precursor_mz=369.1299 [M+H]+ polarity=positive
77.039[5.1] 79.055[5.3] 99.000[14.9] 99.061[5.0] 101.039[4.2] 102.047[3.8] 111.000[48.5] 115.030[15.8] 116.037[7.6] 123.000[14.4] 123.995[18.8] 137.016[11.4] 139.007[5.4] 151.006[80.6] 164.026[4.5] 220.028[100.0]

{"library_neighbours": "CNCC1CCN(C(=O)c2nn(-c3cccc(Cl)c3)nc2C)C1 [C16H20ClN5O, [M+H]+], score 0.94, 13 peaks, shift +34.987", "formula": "C17H19ClF2N4O", "smiles": "Cc1nn(-c2cccc(Cl)c2)nc1C(=O)N(C)C1CCC(F)(F)CC1", "instrument": "Bruker timsTOF Pro 2", "collision_energy": "60 eV", "ccs": "186.5"}
